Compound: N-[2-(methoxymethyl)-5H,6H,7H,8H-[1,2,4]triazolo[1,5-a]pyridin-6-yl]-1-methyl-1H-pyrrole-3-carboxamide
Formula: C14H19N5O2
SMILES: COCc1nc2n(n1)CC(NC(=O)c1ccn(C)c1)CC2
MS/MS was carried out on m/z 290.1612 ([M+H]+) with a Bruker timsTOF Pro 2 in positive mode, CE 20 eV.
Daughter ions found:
- Minor (up to 5%): 177.0779 / 203.0928 / 215.0934 / 215.1296 / 240.1243
- Moderate (5 to 30%): 134.0716 / 241.1093
- Major (over 30%): 108.0448 / 258.1355 / 290.1617
